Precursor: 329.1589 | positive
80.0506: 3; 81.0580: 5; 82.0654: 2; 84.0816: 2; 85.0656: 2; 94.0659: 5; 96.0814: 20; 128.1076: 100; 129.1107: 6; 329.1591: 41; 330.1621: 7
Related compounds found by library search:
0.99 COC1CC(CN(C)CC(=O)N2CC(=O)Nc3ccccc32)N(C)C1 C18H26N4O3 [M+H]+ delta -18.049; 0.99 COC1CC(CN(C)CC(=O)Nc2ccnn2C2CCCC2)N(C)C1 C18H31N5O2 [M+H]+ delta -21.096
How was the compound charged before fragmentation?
[M+H]+
Which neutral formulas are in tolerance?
C15H19F3N4O (+1.6 ppm), C17H25FO3S (+2.4 ppm), C8H16F4N10 (+6.3 ppm), C17H22F2O4 (+9.2 ppm); 46 CHNOPSFCl formulas within 10 ppm
Neutral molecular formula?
C15H19F3N4O
Formula, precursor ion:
C15H20F3N4O+
Formula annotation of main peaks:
128.1076 C7H14NO+, 96.0814 C6H10N+
Unsaturation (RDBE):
7
Elucidated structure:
COC1CC(CN(C)c2nc(C(F)(F)F)ccc2C#N)N(C)C1
Instrument:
Bruker timsTOF Pro 2
Which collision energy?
20/40/60 eV combined
Collision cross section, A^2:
166.0
